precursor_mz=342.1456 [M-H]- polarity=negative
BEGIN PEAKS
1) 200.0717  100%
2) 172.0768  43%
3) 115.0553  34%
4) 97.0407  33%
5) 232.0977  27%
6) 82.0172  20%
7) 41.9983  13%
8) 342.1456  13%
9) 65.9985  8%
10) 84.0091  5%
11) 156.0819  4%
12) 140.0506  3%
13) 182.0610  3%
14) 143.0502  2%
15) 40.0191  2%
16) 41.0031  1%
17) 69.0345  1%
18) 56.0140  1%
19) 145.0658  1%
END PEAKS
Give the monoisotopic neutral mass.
343.1532
Proposed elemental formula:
C18H21N3O4
Determine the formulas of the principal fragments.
232.0977 C13H14NO3-, 200.0717 C12H10NO2-, 172.0768 C11H10NO-, 115.0553 C9H7-, 97.0407 C4H5N2O-, 82.0172 C3H2N2O-, 65.9985 C3NO-, 41.9983 CNO-
m/z 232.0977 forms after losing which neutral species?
C5H6N2O
Which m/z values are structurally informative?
41.9983 = cyanate
2D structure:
COC(=O)C(Cc1c[nH]n(C)c1=O)NC(=O)C1Cc2ccccc2C1
Instrument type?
Orbitrap ID-X, MSn scans merged into one pseudo-MS2
Which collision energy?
stepped or merged NCE 20/30/40/60
